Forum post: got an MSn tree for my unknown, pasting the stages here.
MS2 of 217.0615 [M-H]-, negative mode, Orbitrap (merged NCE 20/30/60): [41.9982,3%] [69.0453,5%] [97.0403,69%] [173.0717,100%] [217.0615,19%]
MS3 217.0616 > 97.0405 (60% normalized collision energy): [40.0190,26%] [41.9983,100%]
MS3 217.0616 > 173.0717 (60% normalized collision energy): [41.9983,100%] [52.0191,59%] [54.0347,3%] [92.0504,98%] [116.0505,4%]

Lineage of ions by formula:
C11H9N2O3- -(C7H4O2)-> C4H5N2O-
C11H9N2O3- -(CO2)-> C10H9N2O-
1. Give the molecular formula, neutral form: C11H10N2O3
2. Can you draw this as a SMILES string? Cc1c[nH]c(=O)n1-c1cccc(C(=O)O)c1
3. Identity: 3-(5-methyl-2-oxo-2,3-dihydro-1H-imidazol-1-yl)benzoic acid
